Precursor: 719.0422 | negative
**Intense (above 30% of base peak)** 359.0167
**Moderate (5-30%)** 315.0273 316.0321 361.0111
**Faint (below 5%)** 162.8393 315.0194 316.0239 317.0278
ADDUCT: [2M-H]-
NEUTRAL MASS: 360.0238
FORMULA: C16H12N2O4S2
FRAGMENTS: 359.0167 C16H11N2O4S2-
RDBE: 12
INSTRUMENT: Bruker timsTOF Pro 2
COLLISION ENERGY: 40 eV
CCS: 204.1
